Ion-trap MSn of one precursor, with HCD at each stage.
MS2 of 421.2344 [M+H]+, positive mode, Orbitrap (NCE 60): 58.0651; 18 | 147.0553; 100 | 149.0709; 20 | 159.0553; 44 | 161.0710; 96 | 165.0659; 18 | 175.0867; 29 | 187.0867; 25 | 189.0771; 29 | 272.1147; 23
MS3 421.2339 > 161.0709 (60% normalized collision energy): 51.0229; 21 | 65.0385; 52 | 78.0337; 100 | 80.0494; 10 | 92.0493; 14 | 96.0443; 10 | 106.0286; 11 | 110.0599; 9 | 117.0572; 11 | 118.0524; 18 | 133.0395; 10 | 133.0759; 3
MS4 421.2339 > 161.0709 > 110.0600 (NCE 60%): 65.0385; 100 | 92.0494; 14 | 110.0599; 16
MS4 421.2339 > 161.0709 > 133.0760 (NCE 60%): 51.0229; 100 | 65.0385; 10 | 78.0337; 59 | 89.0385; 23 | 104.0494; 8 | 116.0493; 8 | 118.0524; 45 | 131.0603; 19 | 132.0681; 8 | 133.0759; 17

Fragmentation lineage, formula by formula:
C23H29N6O2+ -(C14H20N4O)-> C9H9N2O+ -(C3HN)-> C6H8NO+
C23H29N6O2+ -(C14H20N4O)-> C9H9N2O+ -(CO)-> C8H9N2+
{"formula": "C23H28N6O2", "smiles": "CC(C)c1noc(-c2cccnc2N2CCCN(C(=O)NCc3ccccc3)CC2)n1", "name": "N-BENZYL-4-{3-[3-(PROPAN-2-YL)-1,2,4-OXADIAZOL-5-YL]PYRIDIN-2-YL}-1,4-DIAZEPANE-1-CARBOXAMIDE"}
